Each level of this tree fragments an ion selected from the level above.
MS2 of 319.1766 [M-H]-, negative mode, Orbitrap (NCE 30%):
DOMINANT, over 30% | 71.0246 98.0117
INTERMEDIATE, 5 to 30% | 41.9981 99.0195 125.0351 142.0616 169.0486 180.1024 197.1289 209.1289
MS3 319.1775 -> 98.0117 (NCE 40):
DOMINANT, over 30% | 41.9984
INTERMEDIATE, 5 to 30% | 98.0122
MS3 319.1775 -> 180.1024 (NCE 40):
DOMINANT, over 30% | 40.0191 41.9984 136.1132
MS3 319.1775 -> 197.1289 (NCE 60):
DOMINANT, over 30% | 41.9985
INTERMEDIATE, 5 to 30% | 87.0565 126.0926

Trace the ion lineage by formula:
C16H23N4O3- -(C6H9N3O)-> C10H14NO2-
C16H23N4O3- -(C6H6N2O)-> C10H17N2O2-
Composition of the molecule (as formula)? C16H24N4O3. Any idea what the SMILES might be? CC(NC(=O)C1CCCCC1)C(=O)NCc1nc(C2CC2)no1.
